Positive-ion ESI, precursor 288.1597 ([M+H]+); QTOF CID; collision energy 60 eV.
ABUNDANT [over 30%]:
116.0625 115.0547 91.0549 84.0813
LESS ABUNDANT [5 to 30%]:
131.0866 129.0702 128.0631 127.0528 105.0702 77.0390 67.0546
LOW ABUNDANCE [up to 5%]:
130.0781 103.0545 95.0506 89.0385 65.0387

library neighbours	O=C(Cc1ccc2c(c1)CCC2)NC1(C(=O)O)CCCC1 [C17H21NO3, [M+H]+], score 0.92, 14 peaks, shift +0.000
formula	C17H21NO3
precursor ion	C17H22NO3+
fragments	131.0866 C10H11+, 129.0702 C10H9+, 128.0631 C10H8+, 116.0625 C9H8+, 115.0547 C9H7+, 91.0549 C7H7+, 84.0813 C5H10N+, 67.0546 C5H7+
smiles	O=C(Cc1cccc(C2CC2)c1)NC1(C(=O)O)CCCC1
